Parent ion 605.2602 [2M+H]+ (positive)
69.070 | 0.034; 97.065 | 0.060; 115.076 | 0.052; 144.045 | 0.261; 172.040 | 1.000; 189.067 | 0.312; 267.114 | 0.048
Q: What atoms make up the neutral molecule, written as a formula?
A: C16H18N2O4
Q: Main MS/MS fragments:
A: 267.114 C16H15N2O2+, 189.067 C10H9N2O2+, 172.040 C10H6NO2+, 144.045 C9H6NO+, 115.076 C6H11O2+, 97.065 C6H9O+, 69.070 C5H9+
Q: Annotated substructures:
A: carboxylic acid; amide; benzene ring; pyridine
Q: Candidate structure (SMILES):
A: CC(C)(CCC(=O)O)NC(=O)c1cc2ccccc2c(=O)[nH]1
Q: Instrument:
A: Bruker timsTOF Pro 2
Q: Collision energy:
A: 60 eV
Q: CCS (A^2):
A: 245.9
